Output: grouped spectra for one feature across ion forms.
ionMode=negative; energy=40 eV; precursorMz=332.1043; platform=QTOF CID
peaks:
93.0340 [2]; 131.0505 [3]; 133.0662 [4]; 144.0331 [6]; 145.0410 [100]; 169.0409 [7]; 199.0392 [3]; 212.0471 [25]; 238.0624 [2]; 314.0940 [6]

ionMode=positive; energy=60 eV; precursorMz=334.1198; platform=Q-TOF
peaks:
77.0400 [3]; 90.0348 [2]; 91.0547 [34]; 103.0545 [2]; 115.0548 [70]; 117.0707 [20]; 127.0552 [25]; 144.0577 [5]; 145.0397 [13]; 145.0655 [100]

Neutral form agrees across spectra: 333.1116 from 332.1043 as [M-H]-; 333.1125 from 334.1198 as [M+H]+.
Q: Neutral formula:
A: C19H15N3O3
Q: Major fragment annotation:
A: from the [M+H]+ precursor, 145.0655 C10H9O+; 127.0552 C10H7+; 117.0707 C9H9+; 115.0548 C9H7+; 91.0547 C7H7+
Q: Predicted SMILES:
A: Cc1c(CNC(=O)c2nc3ccccc3c(=O)[nH]2)oc2ccccc12
